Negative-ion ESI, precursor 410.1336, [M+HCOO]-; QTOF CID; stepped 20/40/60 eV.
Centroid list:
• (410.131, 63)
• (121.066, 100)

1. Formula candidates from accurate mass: C18H18F3N3O2 (+0.8 ppm), C18H21F2N3OS (-5.3 ppm), C16H20FN5O2S (+8.8 ppm); 86 CHNOPSFCl formulas within 10 ppm
2. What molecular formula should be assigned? C18H18F3N3O2
3. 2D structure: Cc1ccc(OCC(O)Cn2nc(C(F)(F)F)c3cnccc32)c(C)c1
